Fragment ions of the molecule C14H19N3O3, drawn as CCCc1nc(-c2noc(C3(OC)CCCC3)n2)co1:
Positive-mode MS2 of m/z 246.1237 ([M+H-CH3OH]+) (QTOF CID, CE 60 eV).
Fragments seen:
s [>30%]: 65.0395 [C5H5+]	67.0547 [C5H7+]	95.0495 [C6H7O+]
m [5-30%]: 65.0359	70.0666 [C4H8N+]	77.0378	91.0423 [C6H5N+]
Ion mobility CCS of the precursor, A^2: 160.4
